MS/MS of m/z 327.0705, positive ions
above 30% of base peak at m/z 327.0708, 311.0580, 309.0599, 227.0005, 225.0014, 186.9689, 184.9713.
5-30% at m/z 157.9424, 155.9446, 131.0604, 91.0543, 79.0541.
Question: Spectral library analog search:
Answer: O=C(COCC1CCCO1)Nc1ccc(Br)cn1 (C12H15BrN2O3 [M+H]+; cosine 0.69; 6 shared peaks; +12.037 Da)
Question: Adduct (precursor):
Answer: [M+H]+
Question: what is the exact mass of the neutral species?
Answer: 326.0630
Question: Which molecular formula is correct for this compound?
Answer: C14H19BrN2O2
Question: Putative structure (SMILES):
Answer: OC1CCOCC1C1CCCN1c1ccc(Br)cn1
Question: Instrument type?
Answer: Bruker timsTOF Pro 2
Question: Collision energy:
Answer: stepped 20/40/60 eV
Question: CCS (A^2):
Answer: 163.2
